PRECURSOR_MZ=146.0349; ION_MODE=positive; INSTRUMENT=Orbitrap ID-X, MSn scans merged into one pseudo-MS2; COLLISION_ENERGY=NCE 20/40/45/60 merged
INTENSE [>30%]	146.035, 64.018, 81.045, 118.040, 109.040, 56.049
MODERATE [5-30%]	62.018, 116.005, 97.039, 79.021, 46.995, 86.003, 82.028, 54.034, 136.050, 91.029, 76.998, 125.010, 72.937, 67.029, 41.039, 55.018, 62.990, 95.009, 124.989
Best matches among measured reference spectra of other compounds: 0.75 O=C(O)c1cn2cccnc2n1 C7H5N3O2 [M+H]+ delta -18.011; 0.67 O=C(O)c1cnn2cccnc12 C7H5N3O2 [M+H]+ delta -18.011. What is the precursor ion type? [M+H-H2O]+. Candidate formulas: C7H5N3O2 (+0.1 ppm). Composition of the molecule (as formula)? C7H5N3O2. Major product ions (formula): 118.040 C6H4N3+. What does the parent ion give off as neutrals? CO (carbon monoxide) to 118.040. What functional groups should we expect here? carboxylic acid, imidazole, pyrimidine. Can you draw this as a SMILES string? O=C(O)c1ncn2cccnc12.
